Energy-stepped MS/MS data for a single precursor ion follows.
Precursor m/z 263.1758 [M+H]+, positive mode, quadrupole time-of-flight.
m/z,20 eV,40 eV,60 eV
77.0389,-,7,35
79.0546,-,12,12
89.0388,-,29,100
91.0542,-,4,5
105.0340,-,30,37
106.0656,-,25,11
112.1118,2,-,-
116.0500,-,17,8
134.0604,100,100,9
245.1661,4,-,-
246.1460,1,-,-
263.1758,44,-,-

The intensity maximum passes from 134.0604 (C8H8NO+) at low energy to 89.0388 (C7H5+) at high energy.
Fragmentation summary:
134.0604 C8H8NO+; 116.0500 C8H6N+; 106.0656 C7H8N+; 105.0340 C7H5O+; 89.0388 C7H5+; 79.0546 C6H7+; 77.0389 C6H5+
Suggest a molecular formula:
C15H22N2O2
Inferred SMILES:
C(=O)(c1ccc(CN)cc1)N1CCC(C(C)O)CC1
Title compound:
1-{1-[4-(aminomethyl)benzoyl]piperidin-4-yl}ethan-1-ol
